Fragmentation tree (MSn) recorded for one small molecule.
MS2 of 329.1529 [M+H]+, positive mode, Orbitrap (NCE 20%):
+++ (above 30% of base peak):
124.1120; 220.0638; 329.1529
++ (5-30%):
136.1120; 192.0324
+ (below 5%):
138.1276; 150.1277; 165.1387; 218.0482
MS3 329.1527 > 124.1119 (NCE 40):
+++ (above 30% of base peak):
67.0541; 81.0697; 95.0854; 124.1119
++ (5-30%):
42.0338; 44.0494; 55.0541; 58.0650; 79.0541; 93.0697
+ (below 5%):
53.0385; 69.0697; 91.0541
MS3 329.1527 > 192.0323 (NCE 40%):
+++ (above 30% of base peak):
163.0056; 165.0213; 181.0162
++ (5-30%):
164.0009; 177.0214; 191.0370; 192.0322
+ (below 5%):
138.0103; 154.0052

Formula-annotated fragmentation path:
C18H22ClN4+ -(C10H8ClN3)-> C8H14N+
C18H22ClN4+ -(C9H15N)-> C9H7ClN3+
{"formula": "C18H21ClN4", "smiles": "C1CCC2CN(C3CN(c4cnc5cc(Cl)ccc5n4)C3)CC12"}
